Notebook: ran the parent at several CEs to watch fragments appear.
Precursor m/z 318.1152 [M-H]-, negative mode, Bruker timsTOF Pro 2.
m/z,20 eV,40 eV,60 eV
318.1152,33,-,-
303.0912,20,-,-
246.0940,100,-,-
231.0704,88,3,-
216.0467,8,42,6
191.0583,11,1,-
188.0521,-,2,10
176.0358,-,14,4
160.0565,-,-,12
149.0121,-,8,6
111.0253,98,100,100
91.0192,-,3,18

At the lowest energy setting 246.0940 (C14H13FNO2-) is the base peak; at the highest, 111.0253 (C6H4FO-) is.
- Interpreted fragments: 303.0912 C16H14FNO4-, 246.0940 C14H13FNO2-, 191.0583 C10H9NO3-, 111.0253 C6H4FO-, 91.0192 C6H3O-
- Deduce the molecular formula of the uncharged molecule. C17H18FNO4
- Please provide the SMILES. c1cc(OC)c(OC)cc1NC(=O)C(C)Oc1ccc(F)cc1
